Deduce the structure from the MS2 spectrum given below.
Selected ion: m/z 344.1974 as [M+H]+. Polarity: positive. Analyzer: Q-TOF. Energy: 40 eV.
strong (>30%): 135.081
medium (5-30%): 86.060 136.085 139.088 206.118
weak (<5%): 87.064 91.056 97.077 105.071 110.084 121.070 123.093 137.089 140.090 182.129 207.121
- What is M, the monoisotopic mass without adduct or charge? 343.1896
- Proposed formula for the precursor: C19H26N3O3+
- Identify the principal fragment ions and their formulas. 206.118 C12H16NO2+, 139.088 C7H11N2O+, 135.081 C9H11O+, 86.060 C4H8NO+
- Composition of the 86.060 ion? C4H8NO+
- Neutral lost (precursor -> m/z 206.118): C7H10N2O
- Elemental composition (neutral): C19H25N3O3
- How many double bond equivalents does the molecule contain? 9
- Which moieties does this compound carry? amide; methoxy; benzene ring; morpholine; pyrazole
- Structure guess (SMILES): COc1ccc(CC(=O)N2CCOCC2c2c(C)n[nH]c2C)c(C)c1
